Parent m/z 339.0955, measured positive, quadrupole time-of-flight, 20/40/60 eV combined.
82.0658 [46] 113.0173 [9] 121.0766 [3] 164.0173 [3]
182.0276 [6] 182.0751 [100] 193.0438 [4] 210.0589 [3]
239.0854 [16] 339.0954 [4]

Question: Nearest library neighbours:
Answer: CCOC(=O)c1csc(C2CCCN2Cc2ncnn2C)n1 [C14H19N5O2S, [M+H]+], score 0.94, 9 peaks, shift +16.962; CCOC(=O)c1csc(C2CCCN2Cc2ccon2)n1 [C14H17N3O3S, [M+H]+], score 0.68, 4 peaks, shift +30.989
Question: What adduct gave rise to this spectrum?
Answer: [M+H]+
Question: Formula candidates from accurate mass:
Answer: C14H18N4O2S2 (+3.3 ppm), C9H16FN6O5P (-6.4 ppm), C16H19ClN2O2S (+7.8 ppm); 100 CHNOPSFCl formulas within 10 ppm
Question: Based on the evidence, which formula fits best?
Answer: C14H18N4O2S2
Question: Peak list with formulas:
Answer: 239.0854 C11H15N2O2S+, 210.0589 C10H12NO2S+, 193.0438 C9H9N2OS+, 182.0751 C8H12N3S+, 182.0276 C8H8NO2S+, 164.0173 C8H6NOS+, 113.0173 C4H5N2S+, 82.0658 C5H8N+
Question: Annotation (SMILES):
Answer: CCOC(=O)c1csc(C2CCCN2Cc2nnc(C)s2)n1
